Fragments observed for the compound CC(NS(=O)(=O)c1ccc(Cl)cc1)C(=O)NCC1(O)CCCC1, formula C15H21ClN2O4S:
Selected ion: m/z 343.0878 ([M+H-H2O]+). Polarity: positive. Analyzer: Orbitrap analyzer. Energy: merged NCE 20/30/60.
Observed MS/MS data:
44.0493:0.037 C2H6N+, 53.0383:0.049 C4H5+, 79.0539:0.246 C6H7+, 81.0695:0.884 C6H9+, 98.0961:0.366 C6H12N+, 111.0438:0.069 C6H7O2+, 129.0099:0.409, 139.0056:0.526, 174.9616:0.369 C6H4ClO2S+, 218.0038:1.000 C8H9ClNO2S+, 263.0248:0.214 C9H12ClN2O3S+, 343.0872:0.110 C15H20ClN2O3S+.
